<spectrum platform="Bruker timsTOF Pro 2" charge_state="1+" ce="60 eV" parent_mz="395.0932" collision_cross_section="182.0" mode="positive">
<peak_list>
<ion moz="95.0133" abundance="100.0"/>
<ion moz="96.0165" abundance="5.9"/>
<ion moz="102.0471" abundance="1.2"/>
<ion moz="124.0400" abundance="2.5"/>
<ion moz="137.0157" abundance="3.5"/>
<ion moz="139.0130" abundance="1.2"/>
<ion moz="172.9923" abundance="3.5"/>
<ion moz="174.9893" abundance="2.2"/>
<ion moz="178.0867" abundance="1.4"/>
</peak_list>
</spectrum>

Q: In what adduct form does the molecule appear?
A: [M+H]+
Q: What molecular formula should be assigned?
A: C19H20Cl2N2O3
Q: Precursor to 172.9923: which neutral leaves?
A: C11H14N2O3
Q: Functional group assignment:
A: amide, benzene ring, piperidine, furan, aryl chloride
Q: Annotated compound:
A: N-[2-(2,4-dichlorophenyl)ethyl]-1-(furan-2-carbonyl)piperidine-4-carboxamide
Q: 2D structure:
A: O=C(NCCc1ccc(Cl)cc1Cl)C1CCN(C(=O)c2ccco2)CC1
